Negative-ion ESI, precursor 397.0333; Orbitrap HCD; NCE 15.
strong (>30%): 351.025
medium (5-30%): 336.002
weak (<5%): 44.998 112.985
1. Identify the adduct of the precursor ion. [M+HCOO]-
2. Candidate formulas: C12H18Cl2N4S2 (+0.3 ppm), C16H13ClO7 (+0.3 ppm), C8H15Cl2FN4O6 (-0.5 ppm), C11H17F4O2PS2 (+2.1 ppm), C9H10ClFN6O6 (+4.7 ppm); 78 CHNOPSFCl formulas within 5 ppm
3. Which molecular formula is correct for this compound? C16H13ClO7
4. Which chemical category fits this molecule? Isocoumarins and derivatives
5. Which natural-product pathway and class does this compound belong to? Shikimates and Phenylpropanoids; Coumarins
6. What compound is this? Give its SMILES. COC1=C(Cl)C(C)(O)c2c(oc(=O)c3c(O)cc(OC)cc23)C1=O
7. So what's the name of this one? (1R)-2-chloro-1,7-dihydroxy-3,9-dimethoxy-1-methylbenzo[c]chromene-4,6-dione
